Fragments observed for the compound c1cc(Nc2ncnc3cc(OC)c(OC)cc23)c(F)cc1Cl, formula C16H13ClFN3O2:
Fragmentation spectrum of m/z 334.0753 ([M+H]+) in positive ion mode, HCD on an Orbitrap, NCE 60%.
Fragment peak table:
318.0442 100 C15H10ClFN3O2+
290.0495 33 C14H10ClFN3O+
273.0467 9
289.0417 7
298.0384 6 C15H9ClN3O2+
241.0402 5
270.0433 5 C14H9ClN3O+
242.0480 5
